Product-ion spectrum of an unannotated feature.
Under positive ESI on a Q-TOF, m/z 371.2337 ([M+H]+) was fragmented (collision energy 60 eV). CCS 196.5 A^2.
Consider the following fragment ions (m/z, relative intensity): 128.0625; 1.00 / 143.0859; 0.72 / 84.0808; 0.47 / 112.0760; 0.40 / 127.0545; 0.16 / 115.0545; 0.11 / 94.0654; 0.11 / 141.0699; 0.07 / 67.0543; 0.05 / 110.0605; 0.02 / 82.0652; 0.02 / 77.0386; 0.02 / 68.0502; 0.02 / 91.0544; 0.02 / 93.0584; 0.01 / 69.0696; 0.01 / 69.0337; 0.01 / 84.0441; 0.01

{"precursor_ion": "C22H31N2O3+", "formula": "C22H30N2O3", "rdbe": "9", "smiles": "CC(C)COC(=O)N1CCC(C(=O)N2CC3CCC2c2ccccc23)CC1"}
